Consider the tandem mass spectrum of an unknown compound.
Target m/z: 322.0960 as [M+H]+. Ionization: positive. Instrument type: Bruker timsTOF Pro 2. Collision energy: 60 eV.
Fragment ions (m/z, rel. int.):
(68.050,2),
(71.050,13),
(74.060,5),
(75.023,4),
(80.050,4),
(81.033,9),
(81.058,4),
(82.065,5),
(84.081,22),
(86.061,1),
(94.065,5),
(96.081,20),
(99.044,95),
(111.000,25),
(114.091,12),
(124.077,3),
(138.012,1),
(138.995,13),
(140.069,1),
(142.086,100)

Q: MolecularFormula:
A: C15H16ClN3O3
Q: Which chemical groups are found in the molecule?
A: carboxylic acid; tertiary amine; benzene ring; piperidine; aryl chloride
Q: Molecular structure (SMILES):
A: O=C(O)C1CCCN(Cc2noc(-c3cccc(Cl)c3)n2)C1
